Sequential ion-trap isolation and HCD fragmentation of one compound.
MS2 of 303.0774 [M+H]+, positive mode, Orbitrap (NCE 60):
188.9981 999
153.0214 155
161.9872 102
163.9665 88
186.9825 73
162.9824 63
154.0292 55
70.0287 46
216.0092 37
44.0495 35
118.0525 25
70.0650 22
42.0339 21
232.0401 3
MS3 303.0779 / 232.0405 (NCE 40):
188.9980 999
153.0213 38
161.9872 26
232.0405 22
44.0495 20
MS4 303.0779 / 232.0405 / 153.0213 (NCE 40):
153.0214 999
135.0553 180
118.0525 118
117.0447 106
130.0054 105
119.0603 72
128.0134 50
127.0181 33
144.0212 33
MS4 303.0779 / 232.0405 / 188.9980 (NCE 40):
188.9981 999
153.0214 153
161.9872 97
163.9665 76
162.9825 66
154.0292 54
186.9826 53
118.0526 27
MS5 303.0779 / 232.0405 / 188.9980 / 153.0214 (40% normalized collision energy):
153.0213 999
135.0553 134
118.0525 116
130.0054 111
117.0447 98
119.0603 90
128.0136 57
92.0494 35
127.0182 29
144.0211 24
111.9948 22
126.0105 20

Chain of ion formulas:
C12H17Cl2N4O+, minus C3H5NO gives C9H12Cl2N3+, minus C2H6ClN gives C7H6ClN2+
C12H17Cl2N4O+, minus C3H5NO gives C9H12Cl2N3+, minus C2H5N gives C7H7Cl2N2+, minus ClH gives C7H6ClN2+
Elemental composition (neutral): C12H16Cl2N4O
Structure, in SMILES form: CCNC(=O)N1CCN(c2ncc(Cl)cc2Cl)CC1
